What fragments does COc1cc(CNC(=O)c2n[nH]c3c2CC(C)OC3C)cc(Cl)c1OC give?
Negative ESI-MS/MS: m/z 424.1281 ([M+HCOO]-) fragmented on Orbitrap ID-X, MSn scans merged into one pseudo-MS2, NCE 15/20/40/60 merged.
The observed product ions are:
• 378.1212;100 "C18H21ClN3O4-"
• 107.0610;41 "C6H7N2-"
• 184.0161;26
• 168.9928;22
• 334.0951;18 "C16H17ClN3O3-"
• 54.0345;7
• 170.0005;6
• 182.0004;5
